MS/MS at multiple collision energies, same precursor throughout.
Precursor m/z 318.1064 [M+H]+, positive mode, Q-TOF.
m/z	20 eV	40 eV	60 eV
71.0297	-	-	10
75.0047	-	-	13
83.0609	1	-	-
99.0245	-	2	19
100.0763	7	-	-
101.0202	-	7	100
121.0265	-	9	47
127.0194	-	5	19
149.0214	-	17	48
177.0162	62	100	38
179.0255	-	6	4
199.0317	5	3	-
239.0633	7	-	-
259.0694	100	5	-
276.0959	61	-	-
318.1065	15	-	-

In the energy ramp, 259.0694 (C11H10F3N2O2+) starts as the base peak and 101.0202 (C5H3F2+) ends as it.
Neutral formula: C13H14F3N3O3
Q: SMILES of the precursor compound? CC(=O)NC(C)(C)c1noc(-c2cc(C)oc2C(F)(F)F)n1
